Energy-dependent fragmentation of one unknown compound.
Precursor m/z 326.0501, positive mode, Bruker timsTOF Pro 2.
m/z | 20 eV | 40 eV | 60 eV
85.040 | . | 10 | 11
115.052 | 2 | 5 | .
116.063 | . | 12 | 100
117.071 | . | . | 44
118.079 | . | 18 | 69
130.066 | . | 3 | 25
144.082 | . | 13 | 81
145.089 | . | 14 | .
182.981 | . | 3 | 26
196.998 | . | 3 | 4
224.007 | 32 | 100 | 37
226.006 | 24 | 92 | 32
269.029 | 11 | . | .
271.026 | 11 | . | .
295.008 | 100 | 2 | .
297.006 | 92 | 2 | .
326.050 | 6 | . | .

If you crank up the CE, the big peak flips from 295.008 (C12H12BrN2O2+) to 116.063 (C9H8+).
Which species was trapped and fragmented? [M+H]+. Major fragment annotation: 295.008 C12H12BrN2O2+, 269.029 C11H14BrN2O+, 224.007 C10H11BrN+, 182.981 C8H8Br+, 145.089 C10H11N+, 144.082 C10H10N+, 130.066 C9H8N+, 118.079 C9H10+. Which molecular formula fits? C13H16BrN3O2. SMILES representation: CNC(=O)NC(=O)CN1CCc2cc(Br)ccc2C1.
